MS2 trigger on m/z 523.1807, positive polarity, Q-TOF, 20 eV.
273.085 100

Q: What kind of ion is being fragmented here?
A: [2M+Na]+
Q: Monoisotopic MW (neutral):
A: 250.0954
Q: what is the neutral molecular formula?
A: C12H14N2O4
Q: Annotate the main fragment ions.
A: 273.085 C12H14N2NaO4+
